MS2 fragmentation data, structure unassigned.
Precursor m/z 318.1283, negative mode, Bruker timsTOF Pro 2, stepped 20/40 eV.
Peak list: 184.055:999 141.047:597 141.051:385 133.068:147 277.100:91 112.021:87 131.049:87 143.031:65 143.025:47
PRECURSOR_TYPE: [M-H]-
Neutral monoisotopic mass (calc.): 319.1354
Which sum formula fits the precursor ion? C16H20N3O2S-
Which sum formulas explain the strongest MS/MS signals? 184.055 C7H10N3OS-, 141.051 C6H9N2S-, 141.047 C9H5N2-, 131.049 C9H7O-
State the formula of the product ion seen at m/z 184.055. C7H10N3OS-
For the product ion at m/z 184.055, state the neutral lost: C9H10O
Proposed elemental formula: C16H21N3O2S
Unsaturation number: 8
Groups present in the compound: alcohol; urea; benzene ring; thiazole
Molecular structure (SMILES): Cc1nc(C)c(CNC(=O)NC(CO)Cc2ccccc2)s1
